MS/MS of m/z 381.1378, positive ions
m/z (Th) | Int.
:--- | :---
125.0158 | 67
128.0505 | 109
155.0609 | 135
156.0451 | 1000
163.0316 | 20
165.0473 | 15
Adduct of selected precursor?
[M+H]+
Q: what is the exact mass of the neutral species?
380.1292
Which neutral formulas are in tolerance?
C13H20N10S2 (-2.3 ppm), C22H21ClN2O2 (+3.6 ppm), C20H25FO2S2 (+6.6 ppm), C15H18ClFN8O (+7.7 ppm), C15H18F2N8S (-10.0 ppm); 132 CHNOPSFCl formulas within 10 ppm
Give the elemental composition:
C22H21ClN2O2
Key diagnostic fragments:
125.0158 = chlorobenzyl
Output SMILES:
O=C(NCC1(c2ccccc2Cl)CCOCC1)c1cccc2cccnc12
MS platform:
Bruker timsTOF Pro 2
Which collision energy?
40 eV
Collision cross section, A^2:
190.0
